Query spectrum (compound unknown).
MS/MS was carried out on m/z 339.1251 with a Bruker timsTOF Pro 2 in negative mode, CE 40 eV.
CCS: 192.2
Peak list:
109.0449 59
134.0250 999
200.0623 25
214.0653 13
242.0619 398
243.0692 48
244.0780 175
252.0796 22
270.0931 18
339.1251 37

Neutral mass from [M-H]-: 339.1251 + 1.0073 = 340.1324 Da.
61 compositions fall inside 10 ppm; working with C18H17FN4O2 (-3.5 ppm; RDBE 12).
The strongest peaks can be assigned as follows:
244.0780 C14H11FNO2-, loss of C4H5N3
242.0619 C14H9FNO2-, loss of C4H7N3
134.0250 C7H4NO2-, loss of C11H12FN3
109.0449 C7H6F-, loss of C11H10N4O2
Structural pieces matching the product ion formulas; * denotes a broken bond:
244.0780 *Oc1cccc(NC(=O)c2ccc(C)c(F)c2)c1
242.0619 *Oc1cccc(NC(=O)c2ccc(C)c(F)c2)c1
134.0250 *Oc1cccc(NC(*)=O)c1
109.0449 *c1ccc(C)c(F)c1
Answer: C18H17FN4O2, n1cnn(CCOc2cccc(NC(=O)c3ccc(C)c(F)c3)c2)c1
